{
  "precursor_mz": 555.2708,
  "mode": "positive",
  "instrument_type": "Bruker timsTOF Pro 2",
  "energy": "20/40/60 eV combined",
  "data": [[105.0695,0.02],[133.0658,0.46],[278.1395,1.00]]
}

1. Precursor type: [2M+H]+
2. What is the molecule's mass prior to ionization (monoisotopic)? 277.1314
3. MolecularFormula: C15H19NO4
4. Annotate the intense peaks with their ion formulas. 278.1395 C15H20NO4+; 133.0658 C9H9O+
5. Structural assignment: Cc1ccc(C(=O)N2CCC(O)(C(=O)O)CC2)cc1C
